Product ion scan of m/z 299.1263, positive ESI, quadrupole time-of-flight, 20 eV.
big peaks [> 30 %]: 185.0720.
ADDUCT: [M+H]+
PRECURSOR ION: C14H15N6O2+
FORMULA: C14H14N6O2
SMILES: COc1nc(NC(=O)c2cn(-c3ccccc3)nc2C)n[nH]1
